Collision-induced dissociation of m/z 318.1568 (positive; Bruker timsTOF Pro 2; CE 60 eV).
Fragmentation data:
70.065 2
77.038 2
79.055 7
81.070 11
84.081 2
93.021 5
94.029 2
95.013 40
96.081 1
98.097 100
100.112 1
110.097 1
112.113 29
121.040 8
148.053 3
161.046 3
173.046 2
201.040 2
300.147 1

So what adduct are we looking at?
[M+H]+
Formula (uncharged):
C15H19N5O3
Write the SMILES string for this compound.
C1CCCCCN1C(=O)Cn1cnc(NC(=O)c2ccco2)n1
